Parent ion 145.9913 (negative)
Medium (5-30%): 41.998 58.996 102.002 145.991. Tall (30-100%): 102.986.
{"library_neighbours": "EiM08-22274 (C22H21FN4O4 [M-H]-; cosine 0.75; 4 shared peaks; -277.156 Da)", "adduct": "[M-H]-", "formula": "C4H5NO3S", "class": "Amino acids, peptides, and analogues", "smiles": "O=C(O)C1CSC(=O)N1", "name": "Procysteine", "instrument": "Orbitrap ID-X", "collision_energy": "20% (normalized)"}
